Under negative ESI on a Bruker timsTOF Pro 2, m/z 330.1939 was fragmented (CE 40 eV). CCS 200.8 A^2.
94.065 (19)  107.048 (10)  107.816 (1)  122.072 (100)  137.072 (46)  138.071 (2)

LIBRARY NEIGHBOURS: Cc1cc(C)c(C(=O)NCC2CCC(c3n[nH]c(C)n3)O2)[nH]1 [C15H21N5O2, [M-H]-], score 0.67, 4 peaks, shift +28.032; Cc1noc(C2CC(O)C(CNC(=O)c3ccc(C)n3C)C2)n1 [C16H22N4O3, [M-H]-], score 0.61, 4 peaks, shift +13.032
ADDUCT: [M-H]-
FORMULA: C17H25N5O2
FRAGMENTS: 137.072 C7H9N2O-, 122.072 C6H8N3-, 94.065 C6H8N-
SMILES: CCc1nc(C(C)NC(=O)c2cc(C)n(C3CCOC3)c2C)n[nH]1
